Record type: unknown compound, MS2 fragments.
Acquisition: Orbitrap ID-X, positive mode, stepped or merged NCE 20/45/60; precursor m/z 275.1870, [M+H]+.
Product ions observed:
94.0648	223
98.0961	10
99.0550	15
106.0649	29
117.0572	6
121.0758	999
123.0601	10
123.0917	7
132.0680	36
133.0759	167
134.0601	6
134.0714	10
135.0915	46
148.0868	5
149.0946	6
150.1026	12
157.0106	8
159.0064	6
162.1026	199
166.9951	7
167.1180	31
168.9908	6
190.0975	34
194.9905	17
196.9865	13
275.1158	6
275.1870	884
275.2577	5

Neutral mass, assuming [M+H]+: 275.1870 - 1.0073 = 274.1797 Da.
Accurate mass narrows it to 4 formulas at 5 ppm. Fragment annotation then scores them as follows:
C15H22N4O +1.3 ppm, 96%
C12H23FN4O2 -2.8 ppm, 15%
C15H30S2 +3.0 ppm, 0%
C13H27N2O2P -4.7 ppm, 15%
Formula C15H22N4O matches the most product ion signal (+1.3 ppm, 7 rings plus double bonds).
Breaking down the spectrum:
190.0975 C10H12N3O+, loss of C5H11N
162.1026 C9H12N3+, loss of C6H11NO
135.0915 C8H11N2+, loss of C7H12N2O
133.0759 C8H9N2+, loss of C7H14N2O
132.0680 C8H8N2+, loss of C7H15N2O
121.0758 C7H9N2+, loss of C8H14N2O
94.0648 C6H8N+, loss of C9H15N3O
Matched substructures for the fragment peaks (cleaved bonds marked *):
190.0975 *C(=O)CN1CCc2nccc(N)c2C1
162.1026 *CN1CCc2nccc(N)c2C1
135.0915 *CCc1nccc(N)c1C*
132.0680 *c1ccnc2c1CN(*)CC2
The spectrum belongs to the C15H22N4O compound Nc1ccnc2c1CN(CC(=O)NCC1CCC1)CC2.
